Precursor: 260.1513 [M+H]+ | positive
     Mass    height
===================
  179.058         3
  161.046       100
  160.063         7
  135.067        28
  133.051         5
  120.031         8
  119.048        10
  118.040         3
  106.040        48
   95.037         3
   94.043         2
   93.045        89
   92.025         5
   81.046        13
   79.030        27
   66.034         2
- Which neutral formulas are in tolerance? C13H17N5O (+2.8 ppm), C11H22N3O2P (-3.6 ppm), C12H22ClN3O (-4.3 ppm), C13H25NS2 (+4.6 ppm); 8 CHNOPSFCl formulas within 10 ppm
- Which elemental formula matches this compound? C13H17N5O
- Top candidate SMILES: Cc1ccnc2nc(C(=O)NCC3CCCC3)nn12
- Substance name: N-(cyclopentylmethyl)-7-methyl-[1,2,4]triazolo[1,5-a]pyrimidine-2-carboxamide
- Instrument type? Bruker timsTOF Pro 2
- CE: 60 eV
- Collision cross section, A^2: 164.8
